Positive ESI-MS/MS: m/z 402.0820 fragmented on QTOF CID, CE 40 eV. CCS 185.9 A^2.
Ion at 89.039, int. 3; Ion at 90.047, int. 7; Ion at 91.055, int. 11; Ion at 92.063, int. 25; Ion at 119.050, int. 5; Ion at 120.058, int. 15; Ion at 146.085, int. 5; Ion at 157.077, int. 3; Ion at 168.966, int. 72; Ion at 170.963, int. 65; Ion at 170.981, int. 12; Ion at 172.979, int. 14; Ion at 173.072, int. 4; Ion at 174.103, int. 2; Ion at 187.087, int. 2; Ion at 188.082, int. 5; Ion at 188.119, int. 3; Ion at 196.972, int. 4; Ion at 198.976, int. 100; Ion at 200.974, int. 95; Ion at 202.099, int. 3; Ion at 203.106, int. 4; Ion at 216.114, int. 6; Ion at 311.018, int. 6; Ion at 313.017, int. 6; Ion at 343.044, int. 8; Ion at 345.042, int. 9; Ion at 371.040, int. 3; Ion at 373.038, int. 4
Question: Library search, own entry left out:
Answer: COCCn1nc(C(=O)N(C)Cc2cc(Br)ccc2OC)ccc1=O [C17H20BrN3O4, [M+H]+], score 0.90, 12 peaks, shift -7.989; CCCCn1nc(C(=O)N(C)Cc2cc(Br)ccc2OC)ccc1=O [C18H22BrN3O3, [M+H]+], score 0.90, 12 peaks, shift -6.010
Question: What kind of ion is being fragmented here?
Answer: [M+H]+
Question: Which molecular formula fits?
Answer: C19H20BrN3O2
Question: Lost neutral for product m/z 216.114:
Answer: C7H7BrO
Question: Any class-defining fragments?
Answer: 91.055 = benzyl/tropylium
Question: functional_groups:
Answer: methoxy; tertiary amine; benzene ring; pyridine; pyrimidine; aryl bromide
Question: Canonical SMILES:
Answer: COc1ccc(Br)cc1CN(C)Cc1cc(=O)n2cc(C)ccc2n1
